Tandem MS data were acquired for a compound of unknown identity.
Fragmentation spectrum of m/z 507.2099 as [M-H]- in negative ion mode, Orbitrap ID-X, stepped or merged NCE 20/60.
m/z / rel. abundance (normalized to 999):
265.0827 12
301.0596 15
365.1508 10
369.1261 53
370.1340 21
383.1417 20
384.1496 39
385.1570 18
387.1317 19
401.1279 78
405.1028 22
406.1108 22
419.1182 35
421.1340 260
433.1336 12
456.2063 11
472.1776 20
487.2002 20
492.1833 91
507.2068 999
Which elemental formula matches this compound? C24H31ClF2N6O2. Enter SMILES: CC1CN(c2ncc(Cl)c(Nc3ccc4c(c3)n(CCC(C)(C)O)c(=O)n4C)n2)CC(C)C1(F)F.
